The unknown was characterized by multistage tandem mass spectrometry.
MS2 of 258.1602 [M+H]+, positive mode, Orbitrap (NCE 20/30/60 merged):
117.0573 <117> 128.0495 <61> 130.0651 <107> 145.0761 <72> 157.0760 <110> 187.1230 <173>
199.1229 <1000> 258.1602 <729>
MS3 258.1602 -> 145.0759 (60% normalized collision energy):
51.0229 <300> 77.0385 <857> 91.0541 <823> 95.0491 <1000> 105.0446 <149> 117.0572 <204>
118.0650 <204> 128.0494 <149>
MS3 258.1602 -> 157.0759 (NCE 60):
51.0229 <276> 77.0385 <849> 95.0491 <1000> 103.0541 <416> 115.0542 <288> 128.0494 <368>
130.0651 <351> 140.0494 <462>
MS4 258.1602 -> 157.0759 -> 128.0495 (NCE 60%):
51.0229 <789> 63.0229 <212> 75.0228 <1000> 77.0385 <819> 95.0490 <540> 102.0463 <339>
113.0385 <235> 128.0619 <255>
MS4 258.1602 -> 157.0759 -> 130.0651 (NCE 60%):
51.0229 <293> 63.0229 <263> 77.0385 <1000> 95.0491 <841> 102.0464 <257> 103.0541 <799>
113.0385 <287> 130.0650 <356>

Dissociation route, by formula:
C15H20N3O+ -(C6H11NO)-> C9H9N2+
C15H20N3O+ -(C5H11NO)-> C10H9N2+ -(CH3N)-> C9H6N+
C15H20N3O+ -(C5H11NO)-> C10H9N2+ -(CHN)-> C9H8N+
1. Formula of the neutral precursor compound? C15H19N3O
2. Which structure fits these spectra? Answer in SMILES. CC(=O)NCc1cn(-c2ccccc2)nc1C(C)C
